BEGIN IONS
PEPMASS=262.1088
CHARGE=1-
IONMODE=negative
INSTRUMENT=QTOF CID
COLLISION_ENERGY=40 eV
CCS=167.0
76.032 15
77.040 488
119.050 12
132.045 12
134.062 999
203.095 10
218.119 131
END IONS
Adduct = [M-H]-
Neutral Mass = 263.1158
Formula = C14H17NO4
Name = 3-{methyl[(oxolan-3-yl)methyl]carbamoyl}benzoic acid
Smiles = CN(CC1CCOC1)C(=O)c1cccc(C(=O)O)c1
